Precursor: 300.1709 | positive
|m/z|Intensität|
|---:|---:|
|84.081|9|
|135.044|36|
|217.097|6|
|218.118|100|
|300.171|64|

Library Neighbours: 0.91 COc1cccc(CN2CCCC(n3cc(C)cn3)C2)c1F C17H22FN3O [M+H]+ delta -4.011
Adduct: [M+H]+
Formula: C17H21N3O2
Fragments: 218.118 C13H16NO2+, 135.044 C8H7O2+, 84.081 C5H10N+
Diagnostic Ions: 84.081 = tetrahydropyridinium (piperidine type)
Groups: tertiary amine; benzene ring; piperidine; pyrazole
Smiles: Cc1cnn(C2CCCN(Cc3cccc4c3OCO4)C2)c1
Instrument: Bruker timsTOF Pro 2
Collision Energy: 20 eV
Ccs: 170.0
